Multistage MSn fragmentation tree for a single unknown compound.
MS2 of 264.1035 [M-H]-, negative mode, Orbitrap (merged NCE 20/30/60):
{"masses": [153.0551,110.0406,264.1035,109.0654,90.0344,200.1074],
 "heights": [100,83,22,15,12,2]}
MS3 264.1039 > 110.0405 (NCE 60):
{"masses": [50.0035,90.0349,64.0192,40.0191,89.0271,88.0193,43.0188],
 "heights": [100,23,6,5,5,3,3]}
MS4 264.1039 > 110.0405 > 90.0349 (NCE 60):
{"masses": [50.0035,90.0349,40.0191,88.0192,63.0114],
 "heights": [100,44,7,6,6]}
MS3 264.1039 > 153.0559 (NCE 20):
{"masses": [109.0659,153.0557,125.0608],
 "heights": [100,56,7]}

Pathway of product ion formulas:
C14H15FNO3- -(C8H10O3)-> C6H5FN- -(FH)-> C6H4N-
C14H15FNO3- -(C6H6FN)-> C8H9O3-
Q: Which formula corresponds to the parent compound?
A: C14H16FNO3
Q: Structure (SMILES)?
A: O=C(O)C1CCCCC1C(=O)Nc1ccccc1F
